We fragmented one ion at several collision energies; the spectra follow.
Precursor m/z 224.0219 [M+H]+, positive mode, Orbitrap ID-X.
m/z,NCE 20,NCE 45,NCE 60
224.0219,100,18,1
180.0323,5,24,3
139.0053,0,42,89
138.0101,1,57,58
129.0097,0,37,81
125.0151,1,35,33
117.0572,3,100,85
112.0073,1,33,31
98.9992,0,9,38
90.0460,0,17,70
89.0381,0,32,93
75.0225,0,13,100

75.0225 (C6H3+) becomes the base peak at high energy, while 224.0219 (C9H7ClN3O2+) holds that role at low energy.
FRAGMENTS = 180.0323 C8H7ClN3+; 125.0151 C7H6Cl+; 112.0073 C6H5Cl+; 75.0225 C6H3+
FORMULA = C9H6ClN3O2
SMILES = O=C(O)c1cnnn1-c1ccccc1Cl
